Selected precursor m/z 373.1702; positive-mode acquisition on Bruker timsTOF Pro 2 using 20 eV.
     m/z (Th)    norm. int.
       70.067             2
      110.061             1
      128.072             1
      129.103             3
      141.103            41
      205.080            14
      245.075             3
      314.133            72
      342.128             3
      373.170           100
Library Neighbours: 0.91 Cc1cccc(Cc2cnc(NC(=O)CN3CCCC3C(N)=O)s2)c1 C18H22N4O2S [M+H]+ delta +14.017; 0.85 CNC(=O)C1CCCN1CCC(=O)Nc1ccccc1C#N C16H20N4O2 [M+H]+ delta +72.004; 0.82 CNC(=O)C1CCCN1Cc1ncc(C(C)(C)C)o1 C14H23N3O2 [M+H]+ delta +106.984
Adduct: [M+H]+
Formula: C19H24N4O2S
Smiles: CNC(=O)C1CCCN1CC(=O)Nc1ncc(Cc2cccc(C)c2)s1
